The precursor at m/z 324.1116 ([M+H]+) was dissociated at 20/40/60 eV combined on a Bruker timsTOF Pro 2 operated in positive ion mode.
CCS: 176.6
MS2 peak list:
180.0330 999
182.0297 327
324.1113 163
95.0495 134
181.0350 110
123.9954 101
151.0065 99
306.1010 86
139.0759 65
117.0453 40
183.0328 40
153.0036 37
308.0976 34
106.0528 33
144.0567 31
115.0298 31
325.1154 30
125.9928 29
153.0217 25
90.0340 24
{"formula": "C15H18ClN3O3", "smiles": "Cc1nc(NCC(C(=O)O)C2CCOCC2)c(Cl)cc1C#N", "name": "3-[(3-chloro-5-cyano-6-methylpyridin-2-yl)amino]-2-(oxan-4-yl)propanoic acid"}
